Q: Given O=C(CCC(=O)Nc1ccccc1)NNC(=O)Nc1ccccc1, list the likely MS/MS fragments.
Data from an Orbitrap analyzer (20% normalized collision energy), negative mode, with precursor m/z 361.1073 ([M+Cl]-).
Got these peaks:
MZ;relative abundance %;Ion
92.0503;2;C6H6N-
113.0350;100;C4H5N2O2-
206.0924;69;
232.0716;11;C11H10N3O3-
325.1294;63;C17H17N4O3-
